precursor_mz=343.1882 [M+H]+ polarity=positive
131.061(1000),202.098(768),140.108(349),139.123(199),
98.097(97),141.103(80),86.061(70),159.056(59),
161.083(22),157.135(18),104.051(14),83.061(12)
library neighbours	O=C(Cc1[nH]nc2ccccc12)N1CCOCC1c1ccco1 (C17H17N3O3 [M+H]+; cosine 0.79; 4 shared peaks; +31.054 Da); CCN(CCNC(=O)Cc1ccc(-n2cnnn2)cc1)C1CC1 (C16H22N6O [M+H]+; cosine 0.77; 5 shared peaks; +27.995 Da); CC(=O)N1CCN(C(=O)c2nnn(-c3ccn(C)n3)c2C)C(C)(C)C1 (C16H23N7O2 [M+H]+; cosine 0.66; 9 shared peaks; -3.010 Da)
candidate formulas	C17H22N6O2 (+1.5 ppm), C16H27ClN4O2 (-3.9 ppm), C12H23ClN10 (+4.0 ppm), C13H28ClFN4O3 (-7.2 ppm); 46 CHNOPSFCl formulas within 10 ppm
formula	C17H22N6O2
precursor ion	C17H23N6O2+
fragments	140.108 C8H14NO+, 139.123 C8H15N2+, 98.097 C6H12N+
rdbe	10
smiles	c1cc(-n2cnnn2)ccc1CC(=O)N1CCN(C(C)=O)CC1(C)C
name	1-(4-acetyl-2,2-dimethylpiperazin-1-yl)-2-[4-(1H-1,2,3,4-tetrazol-1-yl)phenyl]ethan-1-one
instrument	Bruker timsTOF Pro 2
collision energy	40 eV
ccs	196.3
